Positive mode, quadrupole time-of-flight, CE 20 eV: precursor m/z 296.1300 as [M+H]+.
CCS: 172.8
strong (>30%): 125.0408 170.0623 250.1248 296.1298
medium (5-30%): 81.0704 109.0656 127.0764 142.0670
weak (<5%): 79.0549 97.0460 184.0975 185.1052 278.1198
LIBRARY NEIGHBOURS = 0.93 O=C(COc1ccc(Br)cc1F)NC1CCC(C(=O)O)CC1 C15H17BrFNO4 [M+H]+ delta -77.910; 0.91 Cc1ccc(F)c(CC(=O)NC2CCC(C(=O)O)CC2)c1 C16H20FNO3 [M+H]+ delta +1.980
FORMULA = C15H18FNO4
PRECURSOR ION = C15H19FNO4+
FRAGMENTS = 250.1248 C14H17FNO2+; 170.0623 C8H9FNO2+; 127.0764 C7H11O2+; 125.0408 C7H6FO+; 81.0704 C6H9+
SMILES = c1ccc(F)c(OCC(=O)NC2CCC(C(=O)O)CC2)c1
NAME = 4-[2-(2-fluorophenoxy)acetamido]cyclohexane-1-carboxylic acid
